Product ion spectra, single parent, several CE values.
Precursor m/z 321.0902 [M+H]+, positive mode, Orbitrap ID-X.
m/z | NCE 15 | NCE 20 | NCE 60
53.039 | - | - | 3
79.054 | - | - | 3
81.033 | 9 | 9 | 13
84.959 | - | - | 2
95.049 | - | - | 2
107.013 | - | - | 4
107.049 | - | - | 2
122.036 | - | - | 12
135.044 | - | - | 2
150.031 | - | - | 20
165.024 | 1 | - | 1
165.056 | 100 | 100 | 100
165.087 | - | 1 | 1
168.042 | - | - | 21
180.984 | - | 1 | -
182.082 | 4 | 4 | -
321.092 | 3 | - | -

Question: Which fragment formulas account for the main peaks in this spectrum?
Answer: 150.031 C8H6O3+, 122.036 C7H6O2+, 81.033 C5H5O+
Question: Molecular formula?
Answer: C15H16N2O4S
Question: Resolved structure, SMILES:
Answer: COc1cccc(OC)c1C(=O)NC(=S)NCc1ccco1
